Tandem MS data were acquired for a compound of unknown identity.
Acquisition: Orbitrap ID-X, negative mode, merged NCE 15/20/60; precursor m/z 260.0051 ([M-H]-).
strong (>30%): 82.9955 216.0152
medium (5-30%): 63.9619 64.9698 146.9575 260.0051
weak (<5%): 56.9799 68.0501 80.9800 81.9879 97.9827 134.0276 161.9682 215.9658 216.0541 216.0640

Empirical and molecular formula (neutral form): C9H11NO4S2. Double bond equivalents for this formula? 5. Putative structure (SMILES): O=C(O)c1cc(S(=O)(=O)N2CCCC2)cs1.
